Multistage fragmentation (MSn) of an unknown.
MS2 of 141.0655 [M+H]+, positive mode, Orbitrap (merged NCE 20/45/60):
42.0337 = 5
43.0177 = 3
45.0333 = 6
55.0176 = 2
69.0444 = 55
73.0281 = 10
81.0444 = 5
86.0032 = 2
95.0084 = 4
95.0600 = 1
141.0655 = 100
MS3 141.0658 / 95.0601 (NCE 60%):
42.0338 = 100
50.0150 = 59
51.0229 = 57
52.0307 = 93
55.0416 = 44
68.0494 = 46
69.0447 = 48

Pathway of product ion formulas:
C6H9N2O2+, minus CH2O2 gives C5H7N2+
formula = C6H8N2O2
class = Organoheterocyclic compounds > Azoles
name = 3-(1H-imidazol-1-yl)propanoic acid
smiles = O=C(O)CCn1ccnc1
